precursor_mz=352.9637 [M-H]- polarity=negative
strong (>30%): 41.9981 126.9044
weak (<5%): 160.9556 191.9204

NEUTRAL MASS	353.9713
FORMULA	C9H11IN2O5
FRAGMENTS	126.9044 I-; 41.9981 CNO-
CLASS	Pyrimidine 2-deoxyribonucleosides
NAME	idoxuridine
SMILES	O=c1[nH]c(=O)n(C2CC(O)C(CO)O2)cc1I
INSTRUMENT	Orbitrap ID-X
COLLISION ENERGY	NCE 60%
